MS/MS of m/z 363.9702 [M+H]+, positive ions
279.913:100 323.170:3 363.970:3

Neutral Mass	362.9635
Formula	C11H11ClIN3O
Precursor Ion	C11H12ClIN3O+
Fragments	279.913 C6H4ClIN3+
Groups	pyridine, pyrazole, aryl chloride
Smiles	Clc1ccc2c(n1)c(I)nn2C1CCCCO1
Instrument	Orbitrap ID-X
Collision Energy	15% (normalized)
